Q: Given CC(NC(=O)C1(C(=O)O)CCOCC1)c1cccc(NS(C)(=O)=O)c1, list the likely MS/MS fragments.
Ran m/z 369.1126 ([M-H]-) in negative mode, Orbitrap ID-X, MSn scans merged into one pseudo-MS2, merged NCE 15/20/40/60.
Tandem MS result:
big peaks	325.1226 213.0704 118.0663
mid-size peaks	76.9702 134.0850 246.1373 196.0437 247.1450 117.0585 135.0928 41.9984 63.9623 217.1345 369.1132
small peaks	78.9857 128.0718 181.0203 161.0721 198.0468
